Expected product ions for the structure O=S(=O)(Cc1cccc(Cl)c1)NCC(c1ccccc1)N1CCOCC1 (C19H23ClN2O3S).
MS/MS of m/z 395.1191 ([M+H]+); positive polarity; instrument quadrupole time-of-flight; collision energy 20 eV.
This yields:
# intense (30-100%)
395.120 [C19H24ClN2O3S+] 244.089
# moderate (5-30%)
125.016 [C7H6Cl+] 88.076 [C4H10NO+]
# faint (0-5%)
308.051 [C15H15ClNO2S+]
Collision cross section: 184.9
